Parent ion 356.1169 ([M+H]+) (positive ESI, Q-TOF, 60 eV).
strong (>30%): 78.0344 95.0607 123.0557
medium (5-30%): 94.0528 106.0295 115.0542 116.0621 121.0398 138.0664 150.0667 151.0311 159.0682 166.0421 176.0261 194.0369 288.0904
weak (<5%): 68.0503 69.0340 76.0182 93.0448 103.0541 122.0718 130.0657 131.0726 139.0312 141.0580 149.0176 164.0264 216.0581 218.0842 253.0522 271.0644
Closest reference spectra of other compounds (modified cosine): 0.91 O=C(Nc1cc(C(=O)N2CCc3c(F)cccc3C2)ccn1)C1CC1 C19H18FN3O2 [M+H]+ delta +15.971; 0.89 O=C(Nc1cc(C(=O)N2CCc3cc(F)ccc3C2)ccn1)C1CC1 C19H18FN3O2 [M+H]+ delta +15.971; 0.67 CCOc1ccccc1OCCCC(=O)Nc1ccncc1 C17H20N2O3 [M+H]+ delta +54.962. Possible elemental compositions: C17H17N5O2S (-1.9 ppm), C19H18ClN3O2 (+2.4 ppm), C17H14FN5O3 (+4.4 ppm); 83 CHNOPSFCl formulas within 10 ppm. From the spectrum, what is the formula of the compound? C19H18ClN3O2. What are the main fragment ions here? 123.0557 C6H7N2O+; 95.0607 C5H7N2+; 78.0344 C5H4N+. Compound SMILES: O=C(Nc1cc(C(=O)N2CCc3c(Cl)cccc3C2)ccn1)C1CC1.
